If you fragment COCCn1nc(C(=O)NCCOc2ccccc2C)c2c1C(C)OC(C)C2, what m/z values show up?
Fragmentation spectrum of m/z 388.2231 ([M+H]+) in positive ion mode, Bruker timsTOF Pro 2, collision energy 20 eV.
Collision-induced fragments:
Mid (5-30%)	370.213 [C21H28N3O3+]
High (>30%)	237.124 [C12H17N2O3+],280.166 [C14H22N3O3+],388.222 [C21H30N3O4+]
